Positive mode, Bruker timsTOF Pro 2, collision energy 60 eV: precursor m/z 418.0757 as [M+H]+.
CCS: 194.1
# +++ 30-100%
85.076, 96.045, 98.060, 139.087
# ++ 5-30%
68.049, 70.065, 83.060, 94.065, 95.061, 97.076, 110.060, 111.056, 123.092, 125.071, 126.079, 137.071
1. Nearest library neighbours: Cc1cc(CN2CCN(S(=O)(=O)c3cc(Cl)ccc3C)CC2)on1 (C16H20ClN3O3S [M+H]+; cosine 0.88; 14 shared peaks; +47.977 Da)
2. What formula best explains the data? C17H21Cl2N3O3S
3. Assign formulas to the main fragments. 139.087 C7H11N2O+; 98.060 C5H8NO+; 97.076 C5H9N2+; 96.045 C5H6NO+; 85.076 C4H9N2+
4. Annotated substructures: tertiary amine, sulfonamide, benzene ring, piperazine, aryl chloride
5. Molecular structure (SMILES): C1CN(Cc2cc(C)no2)CCN1S(=O)(=O)c1c(C)c(Cl)cc(C)c1Cl
6. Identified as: 1-(2,5-dichloro-3,6-dimethylbenzenesulfonyl)-4-[(3-methyl-1,2-oxazol-5-yl)methyl]piperazine
